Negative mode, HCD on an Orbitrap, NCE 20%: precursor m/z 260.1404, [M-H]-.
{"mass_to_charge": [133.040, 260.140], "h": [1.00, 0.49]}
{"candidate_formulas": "C14H19N3O2 (-0.2 ppm), C9H20ClN7 (+3.1 ppm), C9H19F4N3O (+4.8 ppm); 5 CHNOPSFCl formulas within 5 ppm", "formula": "C14H19N3O2", "fragments": "133.040 C7H5N2O-", "groups": "amide; nitrile; pyridine", "smiles": "c1(C#N)cc(C)c(C(=O)NCCCC(C)C)[nH]c1=O"}
